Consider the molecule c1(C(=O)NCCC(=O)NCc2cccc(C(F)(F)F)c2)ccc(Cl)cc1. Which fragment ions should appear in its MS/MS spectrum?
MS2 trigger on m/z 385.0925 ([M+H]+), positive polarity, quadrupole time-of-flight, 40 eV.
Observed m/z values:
111.0002 6
138.9951 100
159.0420 15
168.0216 5
210.0331 2
230.0784 4
